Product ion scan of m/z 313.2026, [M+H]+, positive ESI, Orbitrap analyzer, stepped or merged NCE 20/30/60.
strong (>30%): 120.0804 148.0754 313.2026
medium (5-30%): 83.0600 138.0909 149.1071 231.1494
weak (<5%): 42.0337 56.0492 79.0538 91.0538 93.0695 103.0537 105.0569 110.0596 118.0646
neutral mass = 312.1950
precursor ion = C18H25N4O+
fragments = 231.1494 C14H19N2O+, 149.1071 C9H13N2+, 148.0754 C9H10NO+, 120.0804 C8H10N+, 83.0600 C4H7N2+
formula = C18H24N4O
rdbe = 9
groups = amide; aniline nitrogen; benzene ring; piperidine; pyrazole
smiles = CN(C)c1cccc(C(=O)N2CCCCC2c2ccnn2C)c1
